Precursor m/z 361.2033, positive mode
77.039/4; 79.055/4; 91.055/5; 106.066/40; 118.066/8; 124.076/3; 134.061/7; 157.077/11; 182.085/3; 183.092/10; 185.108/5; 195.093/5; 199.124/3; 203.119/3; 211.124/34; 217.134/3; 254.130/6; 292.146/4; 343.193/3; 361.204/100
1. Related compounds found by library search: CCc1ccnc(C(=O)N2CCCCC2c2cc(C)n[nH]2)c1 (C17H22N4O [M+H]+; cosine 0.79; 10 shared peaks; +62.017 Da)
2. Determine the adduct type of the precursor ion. [M+H]+
3. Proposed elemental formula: C22H24N4O
4. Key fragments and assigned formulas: 254.130 C15H16N3O+; 211.124 C14H15N2+; 195.093 C13H11N2+; 183.092 C12H11N2+; 157.077 C10H9N2+; 134.061 C8H8NO+; 118.066 C8H8N+; 106.066 C7H8N+
5. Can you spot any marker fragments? 77.039 = phenyl
6. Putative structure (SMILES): C1CCN(C(=O)c2cc(CC)ccn2)C(c2nc(-c3ccccc3)c[nH]2)C1
7. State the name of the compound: 4-ethyl-2-[2-(4-phenyl-1H-imidazol-2-yl)piperidine-1-carbonyl]pyridine
8. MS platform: Bruker timsTOF Pro 2
9. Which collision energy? stepped 20/40/60 eV
10. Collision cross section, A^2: 193.6
